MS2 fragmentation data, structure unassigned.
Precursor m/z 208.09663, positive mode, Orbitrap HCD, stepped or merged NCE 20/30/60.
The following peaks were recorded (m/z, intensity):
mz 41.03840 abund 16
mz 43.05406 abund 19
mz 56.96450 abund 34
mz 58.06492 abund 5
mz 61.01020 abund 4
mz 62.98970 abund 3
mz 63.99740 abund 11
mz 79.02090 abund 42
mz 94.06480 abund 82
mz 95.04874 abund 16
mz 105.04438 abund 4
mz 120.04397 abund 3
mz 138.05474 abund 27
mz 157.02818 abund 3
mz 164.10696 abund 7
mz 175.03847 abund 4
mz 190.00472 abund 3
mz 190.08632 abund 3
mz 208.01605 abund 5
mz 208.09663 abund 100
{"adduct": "[M+H]+", "formula": "C11H13NO3", "name": "4-(isobutyrylamino)benzoic acid", "smiles": "C(=O)(O)c1ccc(NC(=O)C(C)C)cc1"}
